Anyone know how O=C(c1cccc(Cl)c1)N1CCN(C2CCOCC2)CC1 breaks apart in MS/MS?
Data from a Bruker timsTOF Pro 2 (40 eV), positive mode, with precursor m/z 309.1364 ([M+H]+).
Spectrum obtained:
{111.000, 25}
{138.995, 100}
{182.037, 10}
{208.053, 8}
{225.080, 3}
{237.079, 2}
Ion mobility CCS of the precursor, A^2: 177.9
